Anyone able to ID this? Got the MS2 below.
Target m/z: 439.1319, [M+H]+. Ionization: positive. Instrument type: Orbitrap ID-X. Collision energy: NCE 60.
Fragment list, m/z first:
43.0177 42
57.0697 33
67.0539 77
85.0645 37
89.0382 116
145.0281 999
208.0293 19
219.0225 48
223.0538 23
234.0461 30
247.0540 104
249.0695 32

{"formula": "C23H22N2O5S", "smiles": "COc1ccc(OC)c2sc(N(CC3CCCO3)C(=O)c3cc4ccccc4o3)nc12"}
